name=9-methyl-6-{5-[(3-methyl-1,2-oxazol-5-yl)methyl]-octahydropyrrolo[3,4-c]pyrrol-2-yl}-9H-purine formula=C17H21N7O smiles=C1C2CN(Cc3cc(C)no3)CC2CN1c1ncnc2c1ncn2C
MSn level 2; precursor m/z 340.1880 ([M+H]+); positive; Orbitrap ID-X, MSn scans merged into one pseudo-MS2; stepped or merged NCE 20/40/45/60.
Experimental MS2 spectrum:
340.1878 (100, C17H22N7O+), 58.0649 (38, C3H8N+), 96.0441 (25, C5H6NO+), 176.0930 (14, C8H10N5+), 68.0493 (13, C4H6N+), 42.0338 (8, C2H4N+), 245.1509 (8, C12H17N6+), 135.0663 (8, C6H7N4+), 214.1087 (7, C11H12N5+), 200.0929 (4, C10H10N5+), 133.0507 (3, C6H5N4+), 162.0772 (3, C7H8N5+)
